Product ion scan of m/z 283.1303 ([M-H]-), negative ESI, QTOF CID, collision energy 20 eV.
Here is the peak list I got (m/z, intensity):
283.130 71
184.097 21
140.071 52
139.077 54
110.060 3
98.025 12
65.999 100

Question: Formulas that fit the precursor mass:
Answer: C13H20N2O5 (+1.2 ppm), C11H25O6P (-4.6 ppm), C11H25FN2OS2 (-5.8 ppm); 23 CHNOPSFCl formulas within 10 ppm
Question: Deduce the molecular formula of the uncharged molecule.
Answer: C13H20N2O5
Question: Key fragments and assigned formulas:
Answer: 140.071 C7H10NO2-, 139.077 C8H11O2-, 65.999 C3NO-
Question: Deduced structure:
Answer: C(=O)(NC(CCO)C1CCOCC1)c1cc(OC)no1
